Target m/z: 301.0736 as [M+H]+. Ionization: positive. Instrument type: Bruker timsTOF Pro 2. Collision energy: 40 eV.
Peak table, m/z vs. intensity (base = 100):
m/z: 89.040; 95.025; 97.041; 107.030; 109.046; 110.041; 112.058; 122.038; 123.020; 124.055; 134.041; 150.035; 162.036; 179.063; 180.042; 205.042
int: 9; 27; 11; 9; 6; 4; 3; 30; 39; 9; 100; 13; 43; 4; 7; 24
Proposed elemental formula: C14H9FN4O3
Enter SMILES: O=C(Nc1cc(-c2ccccc2F)no1)c1ccc(=O)[nH]n1
